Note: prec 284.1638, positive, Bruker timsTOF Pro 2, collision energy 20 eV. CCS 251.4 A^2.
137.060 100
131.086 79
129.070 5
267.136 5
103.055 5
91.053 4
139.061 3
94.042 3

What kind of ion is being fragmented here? [M+H]+. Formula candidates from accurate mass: C18H21NO2 (-2.5 ppm), C11H18FN7O (+3.0 ppm), C13H24F3NS (-5.8 ppm), C11H26NO5P (+5.9 ppm); 19 CHNOPSFCl formulas within 10 ppm. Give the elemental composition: C18H21NO2. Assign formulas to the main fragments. 139.061 C7H9NO2+, 137.060 C8H9O2+, 131.086 C10H11+, 129.070 C10H9+, 103.055 C8H7+, 94.042 C6H6O+, 91.053 C7H7+. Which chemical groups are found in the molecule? phenol; methoxy; secondary amine; benzene ring. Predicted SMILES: COc1ccc(CNC2(c3ccccc3)CCC2)cc1O.
